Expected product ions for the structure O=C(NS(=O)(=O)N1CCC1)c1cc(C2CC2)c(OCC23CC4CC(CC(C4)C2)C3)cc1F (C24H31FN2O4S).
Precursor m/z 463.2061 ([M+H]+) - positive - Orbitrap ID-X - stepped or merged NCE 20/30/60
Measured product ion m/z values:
MZ  norm. int.  Ion
67.0541  3.4
81.0697  5.3  C6H9+
93.0698  10.2  C7H9+
107.0854  6.1  C8H11+
121.1011  3.8  C9H13+
149.1324  100.0  C11H17+
327.1758  23.1  C21H24FO2+
463.2065  4.2  C24H32FN2O4S+
